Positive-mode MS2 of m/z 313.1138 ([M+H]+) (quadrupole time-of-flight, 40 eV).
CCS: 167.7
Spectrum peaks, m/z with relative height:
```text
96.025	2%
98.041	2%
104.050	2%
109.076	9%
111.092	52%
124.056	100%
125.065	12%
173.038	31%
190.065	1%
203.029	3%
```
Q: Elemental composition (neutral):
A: C13H17FN4O2S
Q: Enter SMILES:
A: C(C)(NS(=O)(=O)c1c(C)nn(C)c1C)c1ncccc1F
Q: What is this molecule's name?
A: N-[1-(3-fluoropyridin-2-yl)ethyl]-1,3,5-trimethyl-1H-pyrazole-4-sulfonamide
